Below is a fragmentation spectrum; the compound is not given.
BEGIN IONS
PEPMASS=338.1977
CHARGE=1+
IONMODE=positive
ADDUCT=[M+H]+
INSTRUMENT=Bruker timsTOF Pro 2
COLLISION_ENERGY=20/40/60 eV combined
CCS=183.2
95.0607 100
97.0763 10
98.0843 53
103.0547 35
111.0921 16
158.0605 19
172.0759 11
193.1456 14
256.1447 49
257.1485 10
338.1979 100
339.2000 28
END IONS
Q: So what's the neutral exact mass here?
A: 337.1903
Q: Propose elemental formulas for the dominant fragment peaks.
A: 256.1447 C15H18N3O+, 98.0843 C5H10N2+, 95.0607 C5H7N2+
Q: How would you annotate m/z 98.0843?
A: C5H10N2+
Q: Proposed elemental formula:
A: C19H23N5O
Q: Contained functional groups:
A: tertiary amine, benzene ring, piperazine, imidazole
Q: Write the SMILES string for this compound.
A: n1(C)ccnc1CN1CCN(Cc2ncc(-c3ccccc3)o2)CC1
